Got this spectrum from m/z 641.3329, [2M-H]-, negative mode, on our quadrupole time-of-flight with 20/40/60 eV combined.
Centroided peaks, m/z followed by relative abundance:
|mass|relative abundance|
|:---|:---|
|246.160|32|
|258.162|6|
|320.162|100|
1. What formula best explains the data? C16H23N3O4
2. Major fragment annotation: 320.162 C16H22N3O4-; 258.162 C15H20N3O-; 246.160 C14H20N3O-
3. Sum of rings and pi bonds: 7
4. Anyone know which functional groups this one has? carboxylic acid, amide, tertiary amine, piperazine
5. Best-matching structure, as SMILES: Cc1ccc(C(=O)N2CCN(C3(C(=O)O)CCOC3)CC2)n1C
